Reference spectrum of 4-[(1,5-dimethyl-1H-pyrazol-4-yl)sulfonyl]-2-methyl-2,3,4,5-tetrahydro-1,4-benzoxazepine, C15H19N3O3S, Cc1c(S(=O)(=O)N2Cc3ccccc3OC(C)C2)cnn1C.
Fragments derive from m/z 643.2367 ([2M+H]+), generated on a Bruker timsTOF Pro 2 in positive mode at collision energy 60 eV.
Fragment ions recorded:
107.0501[10], 146.0960[5], 159.0228[100], 162.0923[17], 216.0798[48], 226.0530[11], 322.1219[9]
CCS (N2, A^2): 238.8
